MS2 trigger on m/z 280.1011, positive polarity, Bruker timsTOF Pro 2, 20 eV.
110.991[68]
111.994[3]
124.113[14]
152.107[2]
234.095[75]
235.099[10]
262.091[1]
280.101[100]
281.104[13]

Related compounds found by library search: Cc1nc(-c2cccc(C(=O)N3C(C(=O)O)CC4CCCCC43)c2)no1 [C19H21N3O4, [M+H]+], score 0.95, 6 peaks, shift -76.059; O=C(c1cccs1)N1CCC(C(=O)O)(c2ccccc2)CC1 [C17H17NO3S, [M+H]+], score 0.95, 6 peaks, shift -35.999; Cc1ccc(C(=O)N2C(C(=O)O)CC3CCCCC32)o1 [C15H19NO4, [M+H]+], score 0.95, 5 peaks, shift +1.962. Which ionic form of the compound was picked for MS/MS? [M+H]+. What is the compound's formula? C14H17NO3S. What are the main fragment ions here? 234.095 C13H16NOS+, 124.113 C8H14N+, 110.991 C5H3OS+. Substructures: carboxylic acid, amide, pyrrolidine, thiophene. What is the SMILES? O=C(c1ccsc1)N1CC2CCCCC2(C(=O)O)C1.
